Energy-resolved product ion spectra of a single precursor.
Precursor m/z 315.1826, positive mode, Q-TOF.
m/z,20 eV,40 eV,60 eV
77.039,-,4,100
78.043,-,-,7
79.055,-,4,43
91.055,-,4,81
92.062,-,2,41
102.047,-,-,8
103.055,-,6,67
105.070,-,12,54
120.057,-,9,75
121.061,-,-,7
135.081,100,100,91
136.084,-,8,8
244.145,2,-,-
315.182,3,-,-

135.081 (C9H11O+) rules the low-energy spectrum, and 77.039 (C6H5+) rules the high-energy one.
1. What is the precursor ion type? [M+H]+
2. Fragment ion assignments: 135.081 C9H11O+; 120.057 C6H6N3+; 105.070 C8H9+; 103.055 C8H7+; 92.062 C7H8+; 91.055 C7H7+; 79.055 C6H7+; 77.039 C6H5+
3. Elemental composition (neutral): C17H22N4O2
4. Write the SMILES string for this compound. COc1cc(CNC2CCN(c3cnn(C)c3)C2=O)ccc1C
